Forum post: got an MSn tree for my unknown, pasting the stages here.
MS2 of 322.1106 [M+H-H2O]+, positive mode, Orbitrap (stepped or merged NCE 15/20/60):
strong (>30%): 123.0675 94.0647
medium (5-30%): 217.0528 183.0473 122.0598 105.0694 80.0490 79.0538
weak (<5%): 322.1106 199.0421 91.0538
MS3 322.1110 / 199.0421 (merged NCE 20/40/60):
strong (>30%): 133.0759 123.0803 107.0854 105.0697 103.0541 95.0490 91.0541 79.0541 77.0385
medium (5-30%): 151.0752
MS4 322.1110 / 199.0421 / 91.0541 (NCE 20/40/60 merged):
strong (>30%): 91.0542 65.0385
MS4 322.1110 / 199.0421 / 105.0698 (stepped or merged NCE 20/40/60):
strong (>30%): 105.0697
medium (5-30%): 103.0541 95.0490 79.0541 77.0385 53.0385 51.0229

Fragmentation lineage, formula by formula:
C16H20NO4S+, minus C7H9NO gives C9H11O3S+, minus C2H4O3S gives C7H7+
C16H20NO4S+, minus C7H9NO gives C9H11O3S+, minus CH2O3S gives C8H9+
Q: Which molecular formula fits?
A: C16H21NO5S
Q: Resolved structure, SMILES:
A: c1(C)cc(OC)c(S(=O)(=O)NCC(C)(O)c2ccco2)cc1C
